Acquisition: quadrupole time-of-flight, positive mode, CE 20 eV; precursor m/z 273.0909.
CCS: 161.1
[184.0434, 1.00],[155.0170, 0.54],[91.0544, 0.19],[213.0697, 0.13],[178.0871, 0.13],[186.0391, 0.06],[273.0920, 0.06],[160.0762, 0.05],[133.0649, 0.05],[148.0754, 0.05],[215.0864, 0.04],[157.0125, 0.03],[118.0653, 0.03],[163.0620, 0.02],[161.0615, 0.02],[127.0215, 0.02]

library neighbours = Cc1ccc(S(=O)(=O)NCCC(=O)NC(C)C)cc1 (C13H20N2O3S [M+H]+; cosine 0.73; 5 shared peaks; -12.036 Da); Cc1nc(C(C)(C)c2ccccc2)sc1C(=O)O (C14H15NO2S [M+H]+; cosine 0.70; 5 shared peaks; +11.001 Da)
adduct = [M+H]+
formula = C11H16N2O4S
diagnostic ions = 91.0544 = benzyl/tropylium
smiles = CNS(=O)(=O)c1cccc(CNC(=O)COC)c1
